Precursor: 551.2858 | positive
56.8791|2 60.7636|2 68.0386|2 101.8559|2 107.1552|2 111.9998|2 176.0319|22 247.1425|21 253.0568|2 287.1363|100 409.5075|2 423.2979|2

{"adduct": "[2M+Na]+", "formula": "C14H20N2O3", "fragments": "287.1363 C14H20N2NaO3+, 247.1425 C12H20N2NaO2+", "groups": "amide; alcohol; pyrrolidine", "smiles": "CCC1(CO)CCCN1C(=O)c1ncoc1C1CC1", "instrument": "Bruker timsTOF Pro 2", "collision_energy": "60 eV", "ccs": "232.2"}
